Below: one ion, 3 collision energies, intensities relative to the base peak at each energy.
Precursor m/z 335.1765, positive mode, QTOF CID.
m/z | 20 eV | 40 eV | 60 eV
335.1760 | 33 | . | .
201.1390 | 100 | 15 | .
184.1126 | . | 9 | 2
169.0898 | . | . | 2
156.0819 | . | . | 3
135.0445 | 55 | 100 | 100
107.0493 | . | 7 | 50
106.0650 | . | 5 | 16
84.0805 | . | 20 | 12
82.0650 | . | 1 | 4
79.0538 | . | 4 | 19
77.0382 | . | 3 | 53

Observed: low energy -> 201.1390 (C13H17N2+) base peak; high energy -> 135.0445 (C8H7O2+) base peak.
ADDUCT	[M+H]+
FRAGMENTS	201.1390 C13H17N2+, 135.0445 C8H7O2+, 107.0493 C7H7O+, 106.0650 C7H8N+, 84.0805 C5H10N+, 79.0538 C6H7+, 77.0382 C6H5+
FORMULA	C21H22N2O2
SMILES	Cc1ccc(C(=O)N2CCC(c3cc4ccccc4[nH]3)CC2)c(O)c1
NAME	2-[4-(1H-indol-2-yl)piperidine-1-carbonyl]-5-methylphenol
